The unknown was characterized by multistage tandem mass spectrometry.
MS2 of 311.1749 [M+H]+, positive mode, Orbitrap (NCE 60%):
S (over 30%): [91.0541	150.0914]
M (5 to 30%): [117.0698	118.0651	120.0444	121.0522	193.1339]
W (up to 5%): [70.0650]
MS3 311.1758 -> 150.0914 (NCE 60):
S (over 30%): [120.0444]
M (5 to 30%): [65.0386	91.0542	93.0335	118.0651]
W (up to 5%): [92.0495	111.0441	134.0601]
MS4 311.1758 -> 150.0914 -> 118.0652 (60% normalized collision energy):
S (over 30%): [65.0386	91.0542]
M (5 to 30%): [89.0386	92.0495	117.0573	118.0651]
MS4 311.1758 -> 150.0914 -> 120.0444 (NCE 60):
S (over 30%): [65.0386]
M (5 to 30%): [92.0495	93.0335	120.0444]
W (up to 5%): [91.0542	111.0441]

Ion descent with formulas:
C19H23N2O2+ -(C10H11NO)-> C9H12NO+ -(CH4O)-> C8H8N+
C19H23N2O2+ -(C10H11NO)-> C9H12NO+ -(C2H6)-> C7H6NO+
FORMULA: C19H22N2O2
SMILES: C1CN(c2ccccc2OC)CCN1C(=O)Cc1ccccc1
NAME: PTGR2-IN-1
